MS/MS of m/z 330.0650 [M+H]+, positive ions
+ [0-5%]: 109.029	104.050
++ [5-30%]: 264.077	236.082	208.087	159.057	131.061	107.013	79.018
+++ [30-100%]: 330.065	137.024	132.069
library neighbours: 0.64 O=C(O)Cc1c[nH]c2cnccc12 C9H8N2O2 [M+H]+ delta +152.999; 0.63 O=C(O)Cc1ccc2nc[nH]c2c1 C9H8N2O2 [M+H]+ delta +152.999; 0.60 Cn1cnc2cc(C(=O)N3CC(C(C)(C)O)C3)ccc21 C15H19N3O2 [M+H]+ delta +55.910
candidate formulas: C12H13FN3O5P (+0.1 ppm), C16H12ClN3O3 (+3.1 ppm), C9H9ClFN9O2 (+7.7 ppm); 82 CHNOPSFCl formulas within 10 ppm
formula: C16H12ClN3O3
fragments: 264.077 C15H10N3O2+, 236.082 C14H10N3O+, 132.069 C8H8N2+, 131.061 C8H7N2+, 107.013 C6H3O2+
smiles: Cn1cnc2cc(C(=O)Nc3cc4c(cc3Cl)OCO4)ccc21
instrument: Bruker timsTOF Pro 2
collision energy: stepped 20/40/60 eV
ccs: 182.0
